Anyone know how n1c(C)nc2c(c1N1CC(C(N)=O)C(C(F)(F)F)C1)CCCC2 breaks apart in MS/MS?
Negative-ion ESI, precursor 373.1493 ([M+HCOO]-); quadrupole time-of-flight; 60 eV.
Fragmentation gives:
mz	Relative
65.009	0.02
65.013	0.04
92.014	0.81
112.020	0.30
121.041	0.04
132.025	0.05
135.068	0.03
144.070	0.02
162.104	1.00
172.086	0.05
197.102	0.04
199.100	0.03
224.124	0.02
251.094	0.02
